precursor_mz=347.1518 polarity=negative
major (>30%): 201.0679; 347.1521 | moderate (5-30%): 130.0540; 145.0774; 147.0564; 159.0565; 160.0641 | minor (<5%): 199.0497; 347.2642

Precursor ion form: [M-H]-
Formula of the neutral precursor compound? C20H20N4O2
Give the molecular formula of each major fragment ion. 201.0679 C11H9N2O2-, 160.0641 C9H8N2O-, 159.0565 C9H7N2O-, 145.0774 C9H9N2-, 130.0540 C8H6N2-
Neutral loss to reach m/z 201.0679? C9H10N2
Deduced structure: Cc1[nH]c(=O)c(C#N)c(C)c1CCC(=O)Nc1ccc2ccn(C)c2c1
Which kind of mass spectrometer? Bruker timsTOF Pro 2
Which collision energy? 20/40/60 eV combined
CCS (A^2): 180.7
